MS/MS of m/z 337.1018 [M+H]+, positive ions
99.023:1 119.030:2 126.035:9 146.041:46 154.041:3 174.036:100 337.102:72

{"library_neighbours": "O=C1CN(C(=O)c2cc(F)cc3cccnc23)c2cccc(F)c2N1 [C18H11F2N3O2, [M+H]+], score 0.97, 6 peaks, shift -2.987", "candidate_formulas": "C16H17FN2O3S (+0.4 ppm), C8H22ClN4O6P (-6.0 ppm), C9H22FN2O6PS (+7.4 ppm), C24H16S (-8.2 ppm); 90 CHNOPSFCl formulas within 10 ppm", "formula": "C16H17FN2O3S", "fragments": "174.036 C10H5FNO+; 146.041 C9H5FN+", "smiles": "CC1CCN(C(=O)c2cc(F)cc3cccnc23)CCS1(=O)=O", "name": "4-(6-fluoroquinoline-8-carbonyl)-7-methyl-1lambda6,4-thiazepane-1,1-dione", "instrument": "Bruker timsTOF Pro 2", "collision_energy": "20/40/60 eV combined", "ccs": "169.6"}
